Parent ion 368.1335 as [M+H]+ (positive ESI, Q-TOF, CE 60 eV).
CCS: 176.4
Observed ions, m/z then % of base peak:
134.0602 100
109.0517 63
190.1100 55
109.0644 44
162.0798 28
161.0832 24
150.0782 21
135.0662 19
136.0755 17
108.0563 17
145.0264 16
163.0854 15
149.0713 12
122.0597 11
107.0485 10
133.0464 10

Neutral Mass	367.1256
Fragments	145.0264 C7H4F3+, 136.0755 C8H10NO+, 134.0602 C8H8NO+, 109.0644 C7H9O+, 107.0485 C7H7O+
Formula	C16H16F3N5O2
Rdbe	10
Smiles	c1ccc(OCC(O)CNc2cc(C)nc3ncnn23)cc1C(F)(F)F
